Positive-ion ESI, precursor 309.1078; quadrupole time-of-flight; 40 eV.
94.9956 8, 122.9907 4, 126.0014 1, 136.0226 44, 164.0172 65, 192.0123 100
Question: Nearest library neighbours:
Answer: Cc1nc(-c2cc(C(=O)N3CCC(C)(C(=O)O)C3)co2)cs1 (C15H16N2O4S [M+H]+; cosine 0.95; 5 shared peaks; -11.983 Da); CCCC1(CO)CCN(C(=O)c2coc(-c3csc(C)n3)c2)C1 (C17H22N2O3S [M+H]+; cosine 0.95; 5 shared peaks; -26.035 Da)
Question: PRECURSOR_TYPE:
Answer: [M+H]+
Question: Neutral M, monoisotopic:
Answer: 308.0995
Question: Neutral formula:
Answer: C15H17FN2O2S
Question: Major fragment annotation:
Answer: 192.0123 C9H6NO2S+
Question: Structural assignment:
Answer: Cc1nc(-c2cc(C(=O)N3CCCC(C)(F)C3)co2)cs1
Question: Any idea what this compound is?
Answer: 3-fluoro-3-methyl-1-[5-(2-methyl-1,3-thiazol-4-yl)furan-3-carbonyl]piperidine
